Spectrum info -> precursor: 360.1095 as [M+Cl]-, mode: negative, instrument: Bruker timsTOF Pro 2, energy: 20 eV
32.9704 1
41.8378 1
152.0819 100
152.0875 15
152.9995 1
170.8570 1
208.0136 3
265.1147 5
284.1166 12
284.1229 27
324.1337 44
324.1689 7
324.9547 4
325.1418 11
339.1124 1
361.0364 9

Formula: C16H18F3N3O
Neutral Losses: Cl (a chlorine radical) to 325.1418; ClH (hydrogen chloride) to 324.1337
Groups: amide; benzene ring; pyrazole; trifluoromethyl
Smiles: CCCc1cc(C(=O)NCC(c2ccccc2)C(F)(F)F)[nH]n1
